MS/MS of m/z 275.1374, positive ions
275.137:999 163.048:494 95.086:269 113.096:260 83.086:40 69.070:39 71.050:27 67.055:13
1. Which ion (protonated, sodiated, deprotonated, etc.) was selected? [M+H]+
2. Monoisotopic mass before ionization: 274.1293
3. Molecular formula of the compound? C13H17F3N2O
4. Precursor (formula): C13H18F3N2O+
5. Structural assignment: CC(Nc1ccc(C(F)(F)F)cn1)C1CCOCC1
6. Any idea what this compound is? N-[1-(oxan-4-yl)ethyl]-5-(trifluoromethyl)pyridin-2-amine
7. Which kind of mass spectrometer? Bruker timsTOF Pro 2
8. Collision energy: 20 eV
